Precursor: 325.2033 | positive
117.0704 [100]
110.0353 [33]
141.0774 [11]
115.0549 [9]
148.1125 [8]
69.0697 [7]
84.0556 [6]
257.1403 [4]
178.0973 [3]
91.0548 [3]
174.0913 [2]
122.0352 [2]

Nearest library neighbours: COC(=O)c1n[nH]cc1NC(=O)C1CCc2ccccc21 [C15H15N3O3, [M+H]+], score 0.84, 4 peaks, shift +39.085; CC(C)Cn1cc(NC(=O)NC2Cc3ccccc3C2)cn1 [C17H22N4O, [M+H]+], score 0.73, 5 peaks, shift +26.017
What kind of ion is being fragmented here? [M+H]+
Neutral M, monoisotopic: 324.1950
From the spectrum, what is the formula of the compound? C19H24N4O
Identify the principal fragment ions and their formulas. 148.1125 C10H14N+; 141.0774 C5H9N4O+; 117.0704 C9H9+; 115.0549 C9H7+; 110.0353 C4H4N3O+
Q: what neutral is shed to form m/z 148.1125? C9H11N3O
Compute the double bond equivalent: 10
What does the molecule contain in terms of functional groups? urea; benzene ring; pyrazole
Molecular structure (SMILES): CC(C1CC1)n1cc(NC(=O)N(C)C2Cc3ccccc3C2)cn1
MS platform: Bruker timsTOF Pro 2
CE: 40 eV
Collision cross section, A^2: 182.9
